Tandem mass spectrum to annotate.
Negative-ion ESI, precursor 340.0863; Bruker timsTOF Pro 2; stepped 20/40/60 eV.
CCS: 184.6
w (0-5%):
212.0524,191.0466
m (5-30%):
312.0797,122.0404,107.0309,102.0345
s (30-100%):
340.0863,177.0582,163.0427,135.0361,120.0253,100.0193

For [M-H]- the neutral molecule weighs 340.0863 + 1.0073 = 341.0936.
78 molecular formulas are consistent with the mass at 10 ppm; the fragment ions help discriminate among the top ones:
C13H13F2N5O4 0.0 ppm, 100%
C11H15F4N5OS +0.7 ppm, 100%
C16H12FN5O3 +3.4 ppm, 100%
C14H9F2N9 -3.9 ppm, 100%
C14H14F3N5S +4.0 ppm, 100%
Peak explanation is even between C16H12FN5O3 and C14H9F2N9. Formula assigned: C16H12FN5O3 (+3.4 ppm, RDBE 13).
Key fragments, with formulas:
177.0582 C8H6FN4-, loss of C8H5NO3
163.0427 C7H4FN4-, loss of C9H7NO3
102.0345 C7H4N-, loss of C9H7FN4O3
100.0193 C7H2N-, loss of C9H9FN4O3
Fragment-to-structure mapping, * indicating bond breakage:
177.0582 *Cn1nnc(-c2ccc(F)cc2)n1
163.0427 *n1nnc(-c2ccc(F)cc2)n1
What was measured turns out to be O=C(Cn1nnc(-c2ccc(F)cc2)n1)Nc1ccc2c(c1)OCO2, i.e. C16H12FN5O3.
